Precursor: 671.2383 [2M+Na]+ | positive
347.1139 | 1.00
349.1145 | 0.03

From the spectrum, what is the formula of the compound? C16H21ClN2O3. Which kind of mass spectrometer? Bruker timsTOF Pro 2. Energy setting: 20 eV. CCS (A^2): 251.1.
